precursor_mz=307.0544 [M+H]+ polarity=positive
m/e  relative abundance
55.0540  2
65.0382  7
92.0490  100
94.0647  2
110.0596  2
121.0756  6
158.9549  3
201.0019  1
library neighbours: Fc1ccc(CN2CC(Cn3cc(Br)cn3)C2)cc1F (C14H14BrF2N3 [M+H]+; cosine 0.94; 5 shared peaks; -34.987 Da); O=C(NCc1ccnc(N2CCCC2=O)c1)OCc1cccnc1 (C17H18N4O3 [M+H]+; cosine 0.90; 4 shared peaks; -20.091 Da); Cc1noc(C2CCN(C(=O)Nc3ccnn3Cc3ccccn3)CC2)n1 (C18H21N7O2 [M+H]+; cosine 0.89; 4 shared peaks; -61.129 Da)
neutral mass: 306.0480
formula: C13H15BrN4
precursor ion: C13H16BrN4+
groups: tertiary amine, pyridine, pyrazole, aryl bromide
name: 3-({3-[(4-bromo-1H-pyrazol-1-yl)methyl]azetidin-1-yl}methyl)pyridine
smiles: Brc1cnn(CC2CN(Cc3cccnc3)C2)c1
instrument: Orbitrap ID-X
collision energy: 60% (normalized)
